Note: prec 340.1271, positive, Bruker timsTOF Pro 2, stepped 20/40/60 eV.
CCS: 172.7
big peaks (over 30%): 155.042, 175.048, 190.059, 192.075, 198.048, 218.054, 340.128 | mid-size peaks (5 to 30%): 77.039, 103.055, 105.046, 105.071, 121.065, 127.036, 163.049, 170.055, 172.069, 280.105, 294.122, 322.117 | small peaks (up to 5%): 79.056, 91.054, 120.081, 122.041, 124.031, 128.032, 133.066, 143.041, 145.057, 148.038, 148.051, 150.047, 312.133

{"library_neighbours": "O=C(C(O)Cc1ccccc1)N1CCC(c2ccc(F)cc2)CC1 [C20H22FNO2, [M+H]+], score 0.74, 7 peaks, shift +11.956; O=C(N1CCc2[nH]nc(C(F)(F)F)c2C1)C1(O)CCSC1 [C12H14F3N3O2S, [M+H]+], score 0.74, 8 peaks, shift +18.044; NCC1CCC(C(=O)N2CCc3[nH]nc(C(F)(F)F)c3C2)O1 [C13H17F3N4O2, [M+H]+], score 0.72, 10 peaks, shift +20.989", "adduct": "[M+H]+", "candidate_formulas": "C18H20ClF2NO (-1.0 ppm), C16H16F3N3O2 (+1.1 ppm), C14H13N9O2 (+1.8 ppm), C9H19FN7O4P (-6.5 ppm); 65 CHNOPSFCl formulas within 10 ppm", "formula": "C16H16F3N3O2", "precursor_ion": "C16H17F3N3O2+", "groups": "amide, alcohol, benzene ring, pyrazole, trifluoromethyl", "smiles": "O=C(C(O)Cc1ccccc1)N1CCc2[nH]nc(C(F)(F)F)c2C1"}
